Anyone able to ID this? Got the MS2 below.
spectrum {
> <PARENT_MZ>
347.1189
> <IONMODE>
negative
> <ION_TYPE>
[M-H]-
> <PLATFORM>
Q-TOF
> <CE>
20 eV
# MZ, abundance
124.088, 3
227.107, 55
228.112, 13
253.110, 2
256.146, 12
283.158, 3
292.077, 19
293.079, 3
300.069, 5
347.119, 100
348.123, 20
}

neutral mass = 348.1256
formula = C16H20N4O3S
groups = amide, sulfonamide, benzene ring, pyrazole
smiles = Cc1nn(C)c(NC(=O)c2cccc(S(=O)(=O)NC3CC3)c2)c1C
